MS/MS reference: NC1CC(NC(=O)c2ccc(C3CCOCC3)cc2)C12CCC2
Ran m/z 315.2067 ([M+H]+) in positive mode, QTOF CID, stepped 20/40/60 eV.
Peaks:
91.0553 77
105.0710 53
110.0975 37
115.0551 36
117.0707 37
128.0632 44
189.0923 999
315.2082 745
